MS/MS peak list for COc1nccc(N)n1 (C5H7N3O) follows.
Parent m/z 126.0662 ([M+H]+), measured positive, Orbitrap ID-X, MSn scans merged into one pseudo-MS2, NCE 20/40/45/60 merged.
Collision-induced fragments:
40.0182 3
42.0338 9
43.0291 2
52.0182 9
54.0338 7
56.0494 3
58.0286 3
66.0338 8
67.0290 12 C3H3N2+
68.0130 3
69.0446 6 C3H5N2+
81.0447 4 C4H5N2+
82.0287 4
83.0602 3 C4H7N2+
94.0399 9 C4H4N3+
95.0239 15 C4H3N2O+
109.0396 49 C5H5N2O+
112.0505 5 C4H6N3O+
126.0661 100 C5H8N3O+
